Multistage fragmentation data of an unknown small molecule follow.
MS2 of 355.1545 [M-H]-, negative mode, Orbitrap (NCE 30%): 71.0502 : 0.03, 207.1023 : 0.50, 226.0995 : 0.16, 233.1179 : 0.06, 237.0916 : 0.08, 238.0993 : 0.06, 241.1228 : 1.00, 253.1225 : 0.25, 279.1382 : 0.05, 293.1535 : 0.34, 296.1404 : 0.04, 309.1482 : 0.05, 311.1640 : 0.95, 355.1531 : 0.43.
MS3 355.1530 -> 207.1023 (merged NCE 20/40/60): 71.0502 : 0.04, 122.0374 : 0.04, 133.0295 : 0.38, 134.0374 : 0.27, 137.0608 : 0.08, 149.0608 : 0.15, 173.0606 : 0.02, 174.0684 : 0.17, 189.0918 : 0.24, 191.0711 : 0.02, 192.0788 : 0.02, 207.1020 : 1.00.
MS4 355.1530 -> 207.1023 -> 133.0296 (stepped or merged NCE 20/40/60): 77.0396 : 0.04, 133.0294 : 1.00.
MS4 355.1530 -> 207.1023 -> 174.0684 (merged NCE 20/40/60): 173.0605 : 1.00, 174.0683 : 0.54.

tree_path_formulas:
C21H23O5- -(C9H8O2)-> C12H15O3- -(C4H10O)-> C8H5O2-
C21H23O5- -(C9H8O2)-> C12H15O3- -(CH5O)-> C11H10O2-
Formula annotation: C21H24O5
Assigned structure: COc1cc(CCc2ccccc2)c(C(=O)O)c2c1CC(C(C)(C)O)O2
